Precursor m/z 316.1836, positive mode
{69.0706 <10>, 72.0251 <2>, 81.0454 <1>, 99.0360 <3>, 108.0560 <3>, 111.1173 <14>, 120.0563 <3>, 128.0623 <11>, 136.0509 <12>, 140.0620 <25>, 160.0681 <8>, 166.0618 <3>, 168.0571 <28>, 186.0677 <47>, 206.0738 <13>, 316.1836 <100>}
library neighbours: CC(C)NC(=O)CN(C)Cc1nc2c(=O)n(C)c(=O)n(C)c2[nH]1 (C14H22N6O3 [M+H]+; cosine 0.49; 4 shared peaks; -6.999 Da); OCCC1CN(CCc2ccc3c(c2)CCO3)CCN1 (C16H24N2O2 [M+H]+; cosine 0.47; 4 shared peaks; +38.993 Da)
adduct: [M+H]+
formula: C15H23F2N3O2
smiles: Cc1[nH]nc(C(F)F)c1NC(=O)COC1CCCCC1CC
name: N-[3-(difluoromethyl)-5-methyl-1H-pyrazol-4-yl]-2-[(2-ethylcyclohexyl)oxy]acetamide
instrument: Bruker timsTOF Pro 2
collision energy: stepped 20/40/60 eV
ccs: 262.4
